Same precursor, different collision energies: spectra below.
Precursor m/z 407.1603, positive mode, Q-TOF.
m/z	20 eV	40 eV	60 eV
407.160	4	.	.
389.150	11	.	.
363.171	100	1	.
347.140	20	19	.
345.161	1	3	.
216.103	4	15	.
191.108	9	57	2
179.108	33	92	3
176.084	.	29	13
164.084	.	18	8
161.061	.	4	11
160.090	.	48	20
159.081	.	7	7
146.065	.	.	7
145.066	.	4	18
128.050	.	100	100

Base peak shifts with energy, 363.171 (C22H23N2O3+) first, then 128.050 (C9H6N+) at the top of the ramp.
Which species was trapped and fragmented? [M+H]+
Q: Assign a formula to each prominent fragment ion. 389.150 C23H21N2O4+, 363.171 C22H23N2O3+, 347.140 C21H19N2O3+, 216.103 C13H14NO2+, 191.108 C12H15O2+, 179.108 C11H15O2+, 176.084 C11H12O2+, 164.084 C10H12O2+
What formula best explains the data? C23H22N2O5
Elucidated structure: COc1cc2c(cc1OC)C(CC(=O)O)N(C(=O)c1ccc3ccccc3n1)CC2
